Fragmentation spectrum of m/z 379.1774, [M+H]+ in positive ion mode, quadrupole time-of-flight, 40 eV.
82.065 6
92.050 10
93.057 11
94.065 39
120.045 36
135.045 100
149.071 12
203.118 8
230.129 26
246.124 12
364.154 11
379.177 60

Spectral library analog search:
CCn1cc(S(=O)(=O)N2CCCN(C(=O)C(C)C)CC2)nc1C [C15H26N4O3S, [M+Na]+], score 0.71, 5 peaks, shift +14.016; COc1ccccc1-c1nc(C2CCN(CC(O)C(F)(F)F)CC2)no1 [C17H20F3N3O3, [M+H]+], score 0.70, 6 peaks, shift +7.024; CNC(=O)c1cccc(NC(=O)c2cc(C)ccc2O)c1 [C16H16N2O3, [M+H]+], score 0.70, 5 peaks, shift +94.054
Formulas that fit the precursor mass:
C21H22N4O3 (+2.5 ppm), C15H24F2N4O5 (-3.6 ppm), C18H26ClF3N2O (+4.1 ppm), C16H23ClN8O (+4.7 ppm), C9H19F5N10O (+10.0 ppm); 85 CHNOPSFCl formulas within 10 ppm
Based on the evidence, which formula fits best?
C21H22N4O3
Which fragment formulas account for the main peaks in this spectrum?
246.124 C13H16N3O2+; 230.129 C13H16N3O+; 149.071 C8H9N2O+; 120.045 C7H6NO+; 94.065 C6H8N+
How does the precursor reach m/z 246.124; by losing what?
C8H7NO
In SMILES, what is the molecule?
COc1ccccc1-c1nc(C2CCN(C(=O)c3ccnc(C)c3)CC2)no1
